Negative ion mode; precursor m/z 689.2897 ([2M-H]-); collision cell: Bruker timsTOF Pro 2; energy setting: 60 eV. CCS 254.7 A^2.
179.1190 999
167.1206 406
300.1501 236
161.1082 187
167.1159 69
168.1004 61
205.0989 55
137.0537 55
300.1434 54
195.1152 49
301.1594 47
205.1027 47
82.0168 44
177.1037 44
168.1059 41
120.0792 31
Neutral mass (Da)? 345.1489
Formula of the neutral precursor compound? C18H20FN3O3
Assign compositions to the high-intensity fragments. 177.1037 C10H13N2O-
Connectivity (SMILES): O=C(O)C1CC2CCCCC2N1Cc1nc(-c2ccc(F)cc2)no1
